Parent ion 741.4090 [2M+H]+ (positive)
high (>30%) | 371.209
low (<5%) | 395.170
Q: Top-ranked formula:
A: C20H26N4O3
Q: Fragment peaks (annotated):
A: 371.209 C20H27N4O3+
Q: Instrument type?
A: Bruker timsTOF Pro 2
Q: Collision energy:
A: 20 eV
Q: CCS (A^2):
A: 261.6
